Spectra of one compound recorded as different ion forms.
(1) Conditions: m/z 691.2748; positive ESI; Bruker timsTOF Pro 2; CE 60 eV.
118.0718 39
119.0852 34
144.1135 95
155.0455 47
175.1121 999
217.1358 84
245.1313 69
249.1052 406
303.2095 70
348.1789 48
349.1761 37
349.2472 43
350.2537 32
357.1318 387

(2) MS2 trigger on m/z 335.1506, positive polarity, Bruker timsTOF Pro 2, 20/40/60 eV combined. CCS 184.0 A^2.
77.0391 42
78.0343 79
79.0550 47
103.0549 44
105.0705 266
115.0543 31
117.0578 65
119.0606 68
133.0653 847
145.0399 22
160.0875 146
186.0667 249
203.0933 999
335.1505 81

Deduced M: 334.1428 from 691.2748 as [2M+Na]+; 334.1433 from 335.1506 as [M+H]+.
Best-fit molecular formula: C19H18N4O2. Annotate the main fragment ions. from the [M+H]+ precursor, 203.0933 C10H11N4O+; 186.0667 C10H8N3O+; 160.0875 C9H10N3+; 133.0653 C9H9O+; 105.0705 C8H9+. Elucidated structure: Cc1c(C(=O)NC2CCc3c(O)cccc32)cnn1-c1ccccn1.
